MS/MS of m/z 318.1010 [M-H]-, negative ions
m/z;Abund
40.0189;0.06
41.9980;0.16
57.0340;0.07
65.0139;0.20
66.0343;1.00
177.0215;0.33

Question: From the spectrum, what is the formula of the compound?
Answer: C16H18ClN3O2
Question: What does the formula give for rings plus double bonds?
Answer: 9
Question: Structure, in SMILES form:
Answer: CC1COCCN(C(=O)c2cc(-c3ccccc3Cl)n[nH]2)C1
Question: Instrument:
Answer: Orbitrap ID-X
Question: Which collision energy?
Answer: NCE 60%
